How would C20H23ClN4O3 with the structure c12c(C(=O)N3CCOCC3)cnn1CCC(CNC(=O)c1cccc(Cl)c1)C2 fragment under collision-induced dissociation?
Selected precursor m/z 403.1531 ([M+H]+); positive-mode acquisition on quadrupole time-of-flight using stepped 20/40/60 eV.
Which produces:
111.0002 <3%>; 138.9953 <6%>; 161.0717 <17%>; 270.0434 <7%>; 298.0751 <39%>; 316.0857 <100%>; 403.1535 <26%>
